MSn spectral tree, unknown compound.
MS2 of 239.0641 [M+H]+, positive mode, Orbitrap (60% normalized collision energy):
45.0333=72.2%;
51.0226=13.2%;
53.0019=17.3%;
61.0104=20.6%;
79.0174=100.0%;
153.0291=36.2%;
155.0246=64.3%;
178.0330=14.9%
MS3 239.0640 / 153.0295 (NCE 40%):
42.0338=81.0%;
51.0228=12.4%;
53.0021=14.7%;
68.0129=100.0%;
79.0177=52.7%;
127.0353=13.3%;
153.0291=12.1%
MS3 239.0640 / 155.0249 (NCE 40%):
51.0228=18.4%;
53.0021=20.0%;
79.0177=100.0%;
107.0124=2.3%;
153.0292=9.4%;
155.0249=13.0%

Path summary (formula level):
C8H10F3N2O3+, minus C2H5F3 gives C6H5N2O3+
C8H10F3N2O3+, minus C2H6F2O gives C6H4FN2O2+
- Which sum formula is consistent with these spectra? C8H9F3N2O3
- So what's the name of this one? 1-(2-hydroxyethyl)-3-methyl-5-(trifluoromethyl)-1H-pyrazole-4-carboxylic acid
- Give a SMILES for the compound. FC(F)(F)c1c(C(=O)O)c(C)nn1CCO
